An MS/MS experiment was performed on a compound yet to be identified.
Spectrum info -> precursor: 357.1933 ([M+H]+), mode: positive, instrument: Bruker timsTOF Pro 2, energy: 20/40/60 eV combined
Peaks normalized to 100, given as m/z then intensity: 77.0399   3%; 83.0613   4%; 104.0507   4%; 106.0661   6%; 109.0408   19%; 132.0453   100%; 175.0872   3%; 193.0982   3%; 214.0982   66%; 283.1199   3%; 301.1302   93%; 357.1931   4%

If [M+H]+ is correct, the neutral compound is 357.1933 - 1.0073 = 356.1860 Da.
Candidate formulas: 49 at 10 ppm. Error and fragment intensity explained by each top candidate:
C19H24N4O3 +3.3 ppm, 100%
C14H25ClN8O +5.7 ppm, 78%
C13H25N8O2P +6.2 ppm, 100%
C12H21FN10O2 +7.7 ppm, 100%
Equal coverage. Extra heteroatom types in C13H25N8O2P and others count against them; C19H24N4O3 stands (+3.3 ppm, RDBE 10).
Assign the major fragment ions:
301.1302 C15H17N4O3+, loss of butene (C4H8)
214.0982 C12H12N3O+, loss of C7H13NO2
132.0453 C8H6NO+, loss of C11H19N3O2
109.0408 C5H5N2O+, loss of C14H20N2O2
106.0661 C7H8N+, loss of C12H17N3O3
Substructure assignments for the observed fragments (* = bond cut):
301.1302 *n1ncc(C(=O)Nc2cccc(CN3CCOC3=O)c2)c1C
214.0982 *Cc1cccc(NC(=O)c2cnn(*)c2C)c1
132.0453 *Cc1cccc(NC(*)=O)c1
109.0408 *C(=O)c1cnn(*)c1C
Pretty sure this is Cc1c(C(=O)Nc2cccc(CN3CCOC3=O)c2)cnn1C(C)(C)C - formula checks out as C19H24N4O3.
